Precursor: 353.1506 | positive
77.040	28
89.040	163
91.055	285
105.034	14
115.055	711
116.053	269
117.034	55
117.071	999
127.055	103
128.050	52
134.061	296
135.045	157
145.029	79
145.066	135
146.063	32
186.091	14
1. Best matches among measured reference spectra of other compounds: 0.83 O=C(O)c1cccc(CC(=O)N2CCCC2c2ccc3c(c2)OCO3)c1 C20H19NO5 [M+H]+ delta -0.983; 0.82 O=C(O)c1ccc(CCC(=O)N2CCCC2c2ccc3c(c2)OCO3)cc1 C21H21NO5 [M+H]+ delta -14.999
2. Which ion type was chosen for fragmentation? [M+H]+
3. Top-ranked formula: C20H20N2O4
4. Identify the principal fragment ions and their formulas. 145.066 C10H9O+, 135.045 C8H7O2+, 134.061 C8H8NO+, 127.055 C10H7+, 117.071 C9H9+, 115.055 C9H7+, 91.055 C7H7+, 89.040 C7H5+
5. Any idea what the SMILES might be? NC(=O)c1ccccc1CC(=O)N1CCCC1c1ccc2c(c1)OCO2
6. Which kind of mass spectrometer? Bruker timsTOF Pro 2
7. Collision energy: 60 eV
8. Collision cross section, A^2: 180.8
